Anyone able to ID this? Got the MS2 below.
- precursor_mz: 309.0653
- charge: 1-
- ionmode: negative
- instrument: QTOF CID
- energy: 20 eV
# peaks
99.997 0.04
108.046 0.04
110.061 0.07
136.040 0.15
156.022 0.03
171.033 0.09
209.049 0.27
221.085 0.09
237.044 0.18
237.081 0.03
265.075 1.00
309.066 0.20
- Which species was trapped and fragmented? [M-H]-
- Which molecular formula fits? C14H15ClN2O4
- 2D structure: CCn1cc(Cl)cc1C(=O)NCc1cc(C(=O)O)c(C)o1
